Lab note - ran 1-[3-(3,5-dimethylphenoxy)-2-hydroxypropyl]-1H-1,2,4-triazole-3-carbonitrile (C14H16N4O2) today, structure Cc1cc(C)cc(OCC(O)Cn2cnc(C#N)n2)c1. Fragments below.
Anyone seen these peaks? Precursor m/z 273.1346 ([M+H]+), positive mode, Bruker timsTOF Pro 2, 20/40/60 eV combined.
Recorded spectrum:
77.040 = 6.3 <C6H5+>
91.056 = 5.5 <C7H7+>
95.036 = 19.0 <C3H3N4+>
105.071 = 18.9 <C8H9+>
133.102 = 6.9 <C10H13+>
135.081 = 7.0 <C9H11O+>
151.062 = 100.0 <C6H7N4O+>
161.097 = 10.1 <C11H13O+>
